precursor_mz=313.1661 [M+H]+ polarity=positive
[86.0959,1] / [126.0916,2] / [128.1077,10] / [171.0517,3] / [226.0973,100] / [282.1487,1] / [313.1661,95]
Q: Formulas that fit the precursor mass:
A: C8H22FN8O2P (+0.3 ppm), C17H20N4O2 (+0.6 ppm), C12H23F3N4S (-2.3 ppm), C14H21FN4O3 (-3.0 ppm); 31 CHNOPSFCl formulas within 10 ppm
Q: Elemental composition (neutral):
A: C17H20N4O2
Q: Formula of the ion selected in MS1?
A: C17H21N4O2+
Q: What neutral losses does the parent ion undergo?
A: C4H9NO (morpholine) to 226.0973
Q: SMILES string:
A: c1ccc2c(c1)oc1c(NCCCN3CCOCC3)ncnc12
Q: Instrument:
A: Bruker timsTOF Pro 2
Q: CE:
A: 20 eV
Q: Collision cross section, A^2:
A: 172.7
